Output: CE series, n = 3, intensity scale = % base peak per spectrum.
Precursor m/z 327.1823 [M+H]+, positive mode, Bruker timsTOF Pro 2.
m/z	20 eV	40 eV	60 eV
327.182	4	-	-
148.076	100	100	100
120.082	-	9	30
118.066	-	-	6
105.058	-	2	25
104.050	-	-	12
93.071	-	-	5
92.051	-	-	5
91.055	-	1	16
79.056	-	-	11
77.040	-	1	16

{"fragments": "148.076 C9H10NO+; 120.082 C8H10N+; 105.058 C7H7N+; 104.050 C7H6N+; 91.055 C7H7+; 79.056 C6H7+; 77.040 C6H5+", "formula": "C18H22N4O2", "smiles": "CN(C)c1ccc(C(=O)NCc2cc(=O)[nH]c(C3CCC3)n2)cc1"}
